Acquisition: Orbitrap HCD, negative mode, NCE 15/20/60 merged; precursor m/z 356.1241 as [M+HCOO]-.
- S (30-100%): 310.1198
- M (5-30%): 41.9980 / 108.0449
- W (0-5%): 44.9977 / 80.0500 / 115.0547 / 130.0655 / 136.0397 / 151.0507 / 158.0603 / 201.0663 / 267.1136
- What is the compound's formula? C17H17N3O3
- Which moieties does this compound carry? amide, benzene ring, pyridine
- Name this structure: (3S)-2-(2-hydroxy-6-methylpyridine-4-carbonyl)-1,2,3,4-tetrahydroisoquinoline-3-carboxamide
- Suggested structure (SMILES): C1c2ccccc2CN(C(=O)c2cc(C)[nH]c(=O)c2)C1C(N)=O
